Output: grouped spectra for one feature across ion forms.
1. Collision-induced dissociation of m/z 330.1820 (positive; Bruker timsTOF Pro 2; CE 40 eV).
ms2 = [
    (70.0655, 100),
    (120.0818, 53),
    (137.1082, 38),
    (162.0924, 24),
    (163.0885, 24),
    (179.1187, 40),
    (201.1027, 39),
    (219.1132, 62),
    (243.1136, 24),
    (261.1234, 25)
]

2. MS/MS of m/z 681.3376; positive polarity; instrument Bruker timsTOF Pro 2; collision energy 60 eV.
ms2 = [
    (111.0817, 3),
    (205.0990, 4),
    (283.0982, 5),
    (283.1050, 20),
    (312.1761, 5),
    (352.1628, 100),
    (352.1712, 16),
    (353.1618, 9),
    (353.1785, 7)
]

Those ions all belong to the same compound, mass 329.1747 from 330.1820 as [M+H]+, 329.1742 from 681.3376 as [2M+Na]+.
Formula	C18H23N3O3
Fragments	from the [M+H]+ precursor, 219.1132 C12H15N2O2+, 201.1027 C12H13N2O+, 179.1187 C10H15N2O+, 120.0818 C8H10N+, 70.0655 C4H8N+
Smiles	CC(=O)Nc1c(C)ccc(NC(=O)C2CC(=O)N(C3CC3)C2)c1C
